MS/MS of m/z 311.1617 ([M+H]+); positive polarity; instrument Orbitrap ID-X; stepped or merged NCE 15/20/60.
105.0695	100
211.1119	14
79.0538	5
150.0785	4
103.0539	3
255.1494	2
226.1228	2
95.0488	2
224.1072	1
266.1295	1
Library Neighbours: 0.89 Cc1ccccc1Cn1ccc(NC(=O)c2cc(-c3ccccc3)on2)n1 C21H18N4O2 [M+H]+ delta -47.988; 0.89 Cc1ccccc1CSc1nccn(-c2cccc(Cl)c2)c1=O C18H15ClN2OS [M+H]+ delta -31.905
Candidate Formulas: C18H21F3O (-0.1 ppm), C16H18N6O (+0.7 ppm), C13H19FN6O2 (-3.0 ppm); 17 CHNOPSFCl formulas within 5 ppm
Formula: C16H18N6O
Fragments: 211.1119 C15H15O+; 105.0695 C8H9+; 103.0539 C8H7+; 79.0538 C6H7+
Rdbe: 11
Smiles: Cc1cccc(COc2ccc(CNn3nnnc3N)cc2)c1
